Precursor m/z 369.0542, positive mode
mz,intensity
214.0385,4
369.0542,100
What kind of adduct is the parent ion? [M+Na]+. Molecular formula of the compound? C13H18N2O5S2. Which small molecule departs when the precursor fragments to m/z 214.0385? C7H7O2S. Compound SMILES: O=S(=O)(NNC(=O)CC1CCS(=O)(=O)C1)c1ccc(C)cc1. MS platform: Orbitrap ID-X. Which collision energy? 20% (normalized).
